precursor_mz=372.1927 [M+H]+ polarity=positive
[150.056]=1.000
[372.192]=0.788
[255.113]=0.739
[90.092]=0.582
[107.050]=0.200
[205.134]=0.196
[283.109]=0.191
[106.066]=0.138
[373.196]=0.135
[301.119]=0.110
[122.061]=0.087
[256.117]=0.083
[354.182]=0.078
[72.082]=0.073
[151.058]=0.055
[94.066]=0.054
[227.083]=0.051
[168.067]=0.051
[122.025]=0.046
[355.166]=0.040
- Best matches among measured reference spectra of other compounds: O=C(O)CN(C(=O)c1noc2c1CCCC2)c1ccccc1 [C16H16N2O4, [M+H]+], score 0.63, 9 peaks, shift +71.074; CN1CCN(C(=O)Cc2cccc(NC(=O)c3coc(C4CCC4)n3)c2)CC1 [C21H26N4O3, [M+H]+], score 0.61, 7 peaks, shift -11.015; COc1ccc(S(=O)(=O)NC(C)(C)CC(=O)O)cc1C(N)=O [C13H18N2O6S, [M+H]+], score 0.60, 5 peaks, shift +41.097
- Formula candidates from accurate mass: C20H25N3O4 (+2.5 ppm), C17H29N3O4S (-6.6 ppm), C20H28ClF2NO (+7.2 ppm), C25H25NO2 (-8.4 ppm); 57 CHNOPSFCl formulas within 10 ppm
- Top-ranked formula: C20H25N3O4
- Major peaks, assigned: 255.113 C15H15N2O2+; 150.056 C8H8NO2+; 90.092 C4H12NO+
- What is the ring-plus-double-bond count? 10
- Predicted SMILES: CCC(CO)NC(=O)Cc1ccc(NC(=O)c2coc(C3CCC3)n2)cc1
- Instrument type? Bruker timsTOF Pro 2
- Collision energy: stepped 20/40/60 eV
- CCS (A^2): 203.1
